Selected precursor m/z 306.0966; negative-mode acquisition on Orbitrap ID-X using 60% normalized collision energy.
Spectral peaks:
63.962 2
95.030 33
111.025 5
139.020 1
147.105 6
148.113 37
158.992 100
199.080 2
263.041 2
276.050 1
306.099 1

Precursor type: [M-H]-. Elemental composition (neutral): C16H18FNO2S. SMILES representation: CCCCc1ccc(NS(=O)(=O)c2ccc(F)cc2)cc1.
